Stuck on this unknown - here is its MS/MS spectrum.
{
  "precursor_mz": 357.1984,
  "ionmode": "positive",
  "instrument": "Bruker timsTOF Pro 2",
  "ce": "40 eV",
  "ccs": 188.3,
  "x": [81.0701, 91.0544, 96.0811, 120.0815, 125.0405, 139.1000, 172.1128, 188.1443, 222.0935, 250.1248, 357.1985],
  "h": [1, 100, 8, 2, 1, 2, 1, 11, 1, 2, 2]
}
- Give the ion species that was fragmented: [M+H]+
- How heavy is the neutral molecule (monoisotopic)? 356.1900
- State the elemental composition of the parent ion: C21H26FN2O2+
- Give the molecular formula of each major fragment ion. 96.0811 C6H10N+; 91.0544 C7H7+
- Peak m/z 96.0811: C6H10N+
- Loss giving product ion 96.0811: C15H16FNO2
- Key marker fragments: 91.0544 = benzyl/tropylium
- Elemental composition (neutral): C21H25FN2O2
- Groups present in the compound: amide; tertiary amine; benzene ring; piperidine; aryl fluoride
- Best-matching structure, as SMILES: CC1CC(NC(=O)COc2ccc(F)cc2)CCN1Cc1ccccc1
